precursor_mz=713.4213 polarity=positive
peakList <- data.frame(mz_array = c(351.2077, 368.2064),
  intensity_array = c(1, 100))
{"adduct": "[2M+Na]+", "formula": "C18H27N5O2", "fragments": "368.2064 C18H27N5NaO2+", "instrument": "Bruker timsTOF Pro 2", "collision_energy": "60 eV", "ccs": "259.6"}
